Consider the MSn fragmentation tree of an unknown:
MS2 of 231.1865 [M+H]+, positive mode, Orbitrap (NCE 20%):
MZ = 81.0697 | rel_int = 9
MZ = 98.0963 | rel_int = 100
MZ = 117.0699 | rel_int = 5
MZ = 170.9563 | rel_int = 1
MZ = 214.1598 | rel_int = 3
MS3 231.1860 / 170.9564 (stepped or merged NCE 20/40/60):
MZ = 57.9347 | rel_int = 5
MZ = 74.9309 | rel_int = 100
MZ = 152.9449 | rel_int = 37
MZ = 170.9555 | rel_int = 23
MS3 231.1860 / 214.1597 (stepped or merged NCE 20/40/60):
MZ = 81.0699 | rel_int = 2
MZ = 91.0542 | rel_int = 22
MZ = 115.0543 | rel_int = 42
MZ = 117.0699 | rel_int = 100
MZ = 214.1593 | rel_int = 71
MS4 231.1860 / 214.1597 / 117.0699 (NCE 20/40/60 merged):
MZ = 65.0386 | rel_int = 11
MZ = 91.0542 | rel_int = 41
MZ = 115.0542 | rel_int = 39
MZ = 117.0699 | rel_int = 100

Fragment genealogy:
C15H23N2+, minus H3N gives C15H20N+, minus C6H11N gives C9H9+
Chemical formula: C15H22N2. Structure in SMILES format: NC1CCC(NC2CC2c2ccccc2)CC1. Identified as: Iadademstat.
